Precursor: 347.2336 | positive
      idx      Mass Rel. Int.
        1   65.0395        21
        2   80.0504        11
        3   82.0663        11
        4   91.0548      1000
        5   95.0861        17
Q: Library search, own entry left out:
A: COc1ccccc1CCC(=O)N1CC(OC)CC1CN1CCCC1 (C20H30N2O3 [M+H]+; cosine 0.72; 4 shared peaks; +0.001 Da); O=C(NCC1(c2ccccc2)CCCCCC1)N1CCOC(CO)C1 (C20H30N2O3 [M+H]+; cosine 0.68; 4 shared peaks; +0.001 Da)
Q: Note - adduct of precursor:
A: [M+H]+
Q: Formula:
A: C20H30N2O3
Q: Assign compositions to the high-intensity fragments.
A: 91.0548 C7H7+
Q: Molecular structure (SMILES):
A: O=C(NCC1CC(O)CN1Cc1ccccc1)C(O)C1CCCCC1
Q: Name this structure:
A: N-[(1-benzyl-4-hydroxypyrrolidin-2-yl)methyl]-2-cyclohexyl-2-hydroxyacetamide
Q: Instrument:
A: Bruker timsTOF Pro 2
Q: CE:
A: 60 eV
Q: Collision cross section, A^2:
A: 186.0
